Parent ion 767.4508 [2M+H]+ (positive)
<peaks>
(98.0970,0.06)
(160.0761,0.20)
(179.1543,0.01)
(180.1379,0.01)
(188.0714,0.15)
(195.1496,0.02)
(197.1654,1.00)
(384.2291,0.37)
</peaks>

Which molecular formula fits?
C22H29N3O3
Substructure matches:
amide, lactam, methoxy, benzene ring, indole, piperidine
Connectivity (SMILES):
O=C1CCCCN1CC1CCN(C(=O)Cc2c[nH]c3ccc(OC)cc23)CC1
Instrument:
Bruker timsTOF Pro 2
CE:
60 eV
Collision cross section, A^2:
274.4
